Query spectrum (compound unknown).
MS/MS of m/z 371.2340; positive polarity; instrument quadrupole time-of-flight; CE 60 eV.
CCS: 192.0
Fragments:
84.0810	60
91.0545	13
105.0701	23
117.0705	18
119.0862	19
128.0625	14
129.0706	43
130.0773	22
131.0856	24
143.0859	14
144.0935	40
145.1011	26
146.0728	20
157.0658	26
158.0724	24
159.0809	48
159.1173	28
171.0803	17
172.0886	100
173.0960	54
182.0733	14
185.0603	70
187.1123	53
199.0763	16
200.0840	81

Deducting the [M+H]+ adduct from the precursor gives 371.2340 - 1.0073 = 370.2267 Da.
A 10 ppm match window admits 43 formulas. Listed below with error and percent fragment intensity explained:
C22H30N2O3 +2.9 ppm, 100%
C17H28F2N6O -6.9 ppm, 86%
C15H27FN8O2 +7.1 ppm, 85%
Formula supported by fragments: C22H30N2O3, +2.9 ppm, RDBE 9.
Going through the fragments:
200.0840 C13H12O2+, loss of C9H19N2O
187.1123 C13H15O+, loss of C9H16N2O2
185.0603 C12H9O2+, loss of C10H22N2O
173.0960 C12H13O+, loss of C10H18N2O2
172.0886 C12H12O+, loss of C10H19N2O2
159.0809 C11H11O+, loss of C11H20N2O2
84.0810 C5H10N+, loss of C17H21NO3; tetrahydropyridinium (piperidine type)
Fragments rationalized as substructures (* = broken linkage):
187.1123 *C1CC12CCOc1cc(C)c(C)cc12
159.0809 *C1(*)CCOc2cc(C)c(C)cc21
84.0810 *C1CCN(*)CC1
Pretty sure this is CC(=O)N(C)C1CCN(C(=O)C2CC23CCOc2cc(C)c(C)cc23)CC1 - formula checks out as C22H30N2O3.
